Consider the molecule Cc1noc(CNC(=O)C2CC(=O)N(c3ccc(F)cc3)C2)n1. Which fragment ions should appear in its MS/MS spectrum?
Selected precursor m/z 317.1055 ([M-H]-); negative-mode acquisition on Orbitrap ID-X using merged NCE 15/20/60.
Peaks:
strong (>30%): 194.0561 [C8H8N3O3-]
medium (5-30%): 82.0292 [C4H4NO-] 41.9980 [CNO-]
weak (<5%): 98.0241 [C4H4NO2-] 110.0240 [C5H4NO2-] 317.1043 [C15H14FN4O3-] 71.0245 [C2H3N2O-] 109.0400 [C5H5N2O-] 233.0720
